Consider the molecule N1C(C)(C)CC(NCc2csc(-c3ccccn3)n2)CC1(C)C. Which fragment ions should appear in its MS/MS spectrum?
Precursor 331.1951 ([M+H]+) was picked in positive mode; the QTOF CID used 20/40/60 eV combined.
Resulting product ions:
84.082 0.02 C5H10N+; 140.144 0.59 C9H18N+; 175.033 0.39 C9H7N2S+; 192.059 0.05 C9H10N3S+; 218.076 0.20 C11H12N3S+; 331.196 1.00 C18H27N4S+
